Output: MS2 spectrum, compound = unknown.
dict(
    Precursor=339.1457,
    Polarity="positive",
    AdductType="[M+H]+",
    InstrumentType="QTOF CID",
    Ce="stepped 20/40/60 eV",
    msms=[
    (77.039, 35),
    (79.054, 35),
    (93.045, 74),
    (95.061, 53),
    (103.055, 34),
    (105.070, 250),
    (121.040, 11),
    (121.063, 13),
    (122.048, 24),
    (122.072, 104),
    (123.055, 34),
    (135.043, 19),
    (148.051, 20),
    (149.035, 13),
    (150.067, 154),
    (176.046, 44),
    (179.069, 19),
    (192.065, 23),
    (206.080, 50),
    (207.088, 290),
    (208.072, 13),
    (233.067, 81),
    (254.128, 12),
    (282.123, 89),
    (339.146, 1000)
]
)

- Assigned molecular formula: C18H18N4O3
- Can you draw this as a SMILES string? CC(C(=O)Nc1cnc2c(c1)c(=O)n(C)c(=O)n2C)c1ccccc1
